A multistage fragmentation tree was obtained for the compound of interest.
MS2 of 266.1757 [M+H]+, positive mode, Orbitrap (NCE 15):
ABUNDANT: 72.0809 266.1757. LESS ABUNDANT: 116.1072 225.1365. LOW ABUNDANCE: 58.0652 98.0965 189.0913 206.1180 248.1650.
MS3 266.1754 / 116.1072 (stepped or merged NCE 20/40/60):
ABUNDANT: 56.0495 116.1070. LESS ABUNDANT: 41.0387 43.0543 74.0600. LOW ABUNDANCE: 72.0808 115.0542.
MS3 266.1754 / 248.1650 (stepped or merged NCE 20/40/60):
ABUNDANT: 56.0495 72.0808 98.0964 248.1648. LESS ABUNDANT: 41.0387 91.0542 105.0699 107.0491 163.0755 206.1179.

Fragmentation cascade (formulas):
C15H24NO3+, minus C9H10O2 gives C6H14NO+
C15H24NO3+, minus H2O gives C15H22NO2+
formula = C15H23NO3
smiles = C=CCOc1ccccc1OCC(O)CNC(C)C
name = oxprenolol
